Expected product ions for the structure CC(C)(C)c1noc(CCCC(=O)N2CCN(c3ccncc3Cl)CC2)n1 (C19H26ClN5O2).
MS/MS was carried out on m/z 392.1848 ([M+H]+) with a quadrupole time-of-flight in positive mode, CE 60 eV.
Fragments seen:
**strong (>30%)** 124.0762	155.0377	198.0802
**medium (5-30%)** 70.0301	82.0660	112.0764	119.0604	127.0189	128.0266	129.0216	139.0059	141.0217	182.0490	196.0648	224.0593	266.1060
CCS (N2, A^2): 188.5
